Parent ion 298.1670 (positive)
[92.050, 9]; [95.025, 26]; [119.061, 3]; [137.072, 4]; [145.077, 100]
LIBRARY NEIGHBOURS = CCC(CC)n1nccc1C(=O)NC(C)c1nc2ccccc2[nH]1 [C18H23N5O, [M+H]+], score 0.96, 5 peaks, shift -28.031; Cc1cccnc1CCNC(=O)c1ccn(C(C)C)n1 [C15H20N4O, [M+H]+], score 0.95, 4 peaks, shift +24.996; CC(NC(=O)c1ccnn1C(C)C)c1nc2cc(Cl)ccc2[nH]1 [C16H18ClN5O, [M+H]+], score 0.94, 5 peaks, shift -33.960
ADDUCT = [M+H]+
NEUTRAL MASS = 297.1590
FORMULA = C16H19N5O
FRAGMENTS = 145.077 C9H9N2+, 95.025 C4H3N2O+, 92.050 C6H6N+
GROUPS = amide; benzene ring; imidazole; pyrazole
SMILES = CC(NC(=O)c1ccnn1C(C)C)c1nc2ccccc2[nH]1
NAME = N-[(1S)-1-(1H-1,3-benzodiazol-2-yl)ethyl]-1-(propan-2-yl)-1H-pyrazole-5-carboxamide
INSTRUMENT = Bruker timsTOF Pro 2
COLLISION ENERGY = 40 eV
CCS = 176.0
